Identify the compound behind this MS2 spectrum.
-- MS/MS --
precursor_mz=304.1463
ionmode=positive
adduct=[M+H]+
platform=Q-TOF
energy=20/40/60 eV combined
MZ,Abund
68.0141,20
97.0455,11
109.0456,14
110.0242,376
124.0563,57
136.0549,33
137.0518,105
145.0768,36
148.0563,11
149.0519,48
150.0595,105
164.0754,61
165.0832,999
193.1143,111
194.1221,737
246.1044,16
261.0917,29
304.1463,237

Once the [M+H]+ adduct is accounted for, M = 304.1463 - 1.0073 = 303.1390 Da.
Taking C16H18FN3O2 from the 27 candidates at 10 ppm (+2.4 ppm error, RDBE 9).
Annotated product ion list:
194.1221 C11H15FN2+, loss of C5H4NO2
193.1143 C11H14FN2+, loss of C5H5NO2
165.0832 C9H10FN2+, loss of C7H9NO2
164.0754 C9H9FN2+, loss of C7H10NO2
150.0595 C8H7FN2+, loss of C8H12NO2
124.0563 C7H7FN+, loss of C9H12N2O2
110.0242 C5H4NO2+, loss of C11H15FN2
Bond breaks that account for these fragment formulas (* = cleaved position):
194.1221 *N1CCN(CCC)c2ccc(F)cc21
193.1143 *N1CCN(CCC)c2ccc(F)cc21
165.0832 *CN1CCN(*)c2cc(F)ccc21
164.0754 *CN1CCN(*)c2cc(F)ccc21
The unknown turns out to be 6-fluoro-4-(5-methyl-1,3-oxazole-4-carbonyl)-1-propyl-1,2,3,4-tetrahydroquinoxaline; its formula is C16H18FN3O2 and its SMILES is C1CN(C(=O)c2ncoc2C)c2cc(F)ccc2N1CCC.
